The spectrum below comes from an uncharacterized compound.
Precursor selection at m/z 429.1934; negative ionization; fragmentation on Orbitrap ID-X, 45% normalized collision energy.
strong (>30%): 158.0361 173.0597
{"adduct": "[M-H]-", "neutral_mass": "430.2005", "formula": "C25H26N4O3", "groups": "amide, benzene ring, piperidine", "smiles": "CC(=O)Nc1ccc(-c2noc(C3CCN(C(=O)C4(c5ccccc5)CC4)CC3)n2)cc1", "name": "N-(4-{5-[1-(1-PHENYLCYCLOPROPANECARBONYL)PIPERIDIN-4-YL]-1,2,4-OXADIAZOL-3-YL}PHENYL)ACETAMIDE"}
